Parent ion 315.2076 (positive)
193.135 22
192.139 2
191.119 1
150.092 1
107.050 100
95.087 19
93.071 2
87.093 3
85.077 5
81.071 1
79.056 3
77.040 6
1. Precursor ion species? [M+H]+
2. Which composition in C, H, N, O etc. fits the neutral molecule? C19H26N2O2
3. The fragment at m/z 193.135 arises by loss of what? C8H10O
4. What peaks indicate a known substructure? 77.040 = phenyl
5. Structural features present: amide; phenol; tertiary amine; benzene ring; piperazine
6. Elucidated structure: O=C(CC1=CCCCC1)N1CCN(Cc2cccc(O)c2)CC1
7. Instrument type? Bruker timsTOF Pro 2
8. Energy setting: 40 eV
9. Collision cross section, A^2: 183.7
